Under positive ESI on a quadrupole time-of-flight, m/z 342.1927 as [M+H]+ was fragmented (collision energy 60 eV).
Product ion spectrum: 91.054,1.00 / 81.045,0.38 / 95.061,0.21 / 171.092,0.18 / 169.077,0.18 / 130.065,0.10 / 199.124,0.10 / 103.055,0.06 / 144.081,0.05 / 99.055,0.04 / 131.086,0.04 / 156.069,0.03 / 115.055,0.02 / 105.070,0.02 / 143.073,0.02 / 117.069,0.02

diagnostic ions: 91.054 = benzyl/tropylium
formula: C18H23N5O2
smiles: O=C1CN(C(=O)NCc2nccn2CCCc2ccccc2)CCN1
name: 3-oxo-N-{[1-(3-phenylpropyl)-1H-imidazol-2-yl]methyl}piperazine-1-carboxamide
